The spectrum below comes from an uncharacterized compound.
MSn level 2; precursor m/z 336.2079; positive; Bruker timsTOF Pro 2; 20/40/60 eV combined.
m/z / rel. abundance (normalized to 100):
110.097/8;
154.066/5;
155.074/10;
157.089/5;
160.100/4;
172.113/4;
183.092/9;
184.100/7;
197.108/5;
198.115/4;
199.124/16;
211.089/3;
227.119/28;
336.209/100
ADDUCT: [M+H]+
NEUTRAL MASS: 335.1998
FORMULA: C21H25N3O
RDBE: 11
GROUPS: amide; aniline nitrogen; benzene ring; pyridine; piperidine
SMILES: CN(C)c1ccc(-c2cncc(C(=O)N3CCCC4(CC4)C3)c2)cc1
